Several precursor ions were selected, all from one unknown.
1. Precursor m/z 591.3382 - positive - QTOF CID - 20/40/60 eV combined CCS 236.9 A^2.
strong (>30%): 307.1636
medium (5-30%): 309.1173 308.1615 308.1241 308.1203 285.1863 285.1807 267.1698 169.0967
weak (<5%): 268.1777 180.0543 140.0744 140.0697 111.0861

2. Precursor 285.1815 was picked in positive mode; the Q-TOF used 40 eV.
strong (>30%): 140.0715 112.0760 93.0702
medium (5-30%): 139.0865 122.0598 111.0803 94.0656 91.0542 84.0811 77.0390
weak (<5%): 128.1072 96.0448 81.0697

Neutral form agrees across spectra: 284.1745 from 591.3382 as [2M+Na]+; 284.1742 from 285.1815 as [M+H]+.
- Neutral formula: C14H24N2O4
- Can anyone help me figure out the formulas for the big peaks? from the [2M+Na]+ precursor, 307.1636 C14H24N2NaO4+, 267.1698 C14H23N2O3+, 169.0967 C8H13N2O2+
- Best-matching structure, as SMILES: CC(C)CC(CNC(=O)C1CCN(C)C(=O)C1)C(=O)O
